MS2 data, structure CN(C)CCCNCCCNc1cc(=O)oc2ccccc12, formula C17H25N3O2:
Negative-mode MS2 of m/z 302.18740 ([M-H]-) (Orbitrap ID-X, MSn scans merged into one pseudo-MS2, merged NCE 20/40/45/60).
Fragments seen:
m/z 302.18737 (I=1.00) = C17H24N3O2-; m/z 117.03460 (I=0.39) = C8H5O-; m/z 118.02989 (I=0.34); m/z 173.04808 (I=0.31) = C10H7NO2-; m/z 154.13466 (I=0.27); m/z 160.04019 (I=0.21) = C9H6NO2-; m/z 172.07664 (I=0.19) = C11H10NO-; m/z 119.05021 (I=0.18) = C8H7O-; m/z 41.00314 (I=0.10); m/z 157.05322 (I=0.06) = C10H7NO-; m/z 90.03494 (I=0.05); m/z 69.04577 (I=0.04) = C3H5N2-; m/z 160.07645 (I=0.04) = C10H10NO-; m/z 134.06070 (I=0.03) = C8H8NO-; m/z 52.01887 (I=0.03) = C3H2N-; m/z 93.03439 (I=0.03)
